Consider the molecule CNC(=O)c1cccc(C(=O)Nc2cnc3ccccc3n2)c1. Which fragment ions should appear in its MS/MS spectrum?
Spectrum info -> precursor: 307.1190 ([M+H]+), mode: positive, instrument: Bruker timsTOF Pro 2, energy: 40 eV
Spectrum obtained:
ABUNDANT, over 30%: m/z 106.066 [C7H8N+]; 134.061 [C8H8NO+]; 162.056 [C9H8NO2+]
LESS ABUNDANT, 5 to 30%: m/z 103.019 [C7H3O+]
LOW ABUNDANCE, up to 5%: m/z 75.023 [C6H3+]; 129.046 [C8H5N2+]; 221.072
Ion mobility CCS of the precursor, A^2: 176.4
